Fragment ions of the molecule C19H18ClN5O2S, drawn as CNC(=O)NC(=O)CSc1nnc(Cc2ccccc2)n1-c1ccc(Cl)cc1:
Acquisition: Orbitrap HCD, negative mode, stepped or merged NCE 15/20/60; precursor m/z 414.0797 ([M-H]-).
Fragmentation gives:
# tall [above 30% of base peak]
357.057 / 57.975 / 300.036
# medium [5-30%]
314.051 / 268.064 / 414.079 / 340.031 / 151.006 / 298.020 / 41.998 / 181.970 / 58.029 / 189.036 / 114.996
# short [below 5%]
283.075 / 130.007 / 173.082 / 72.975
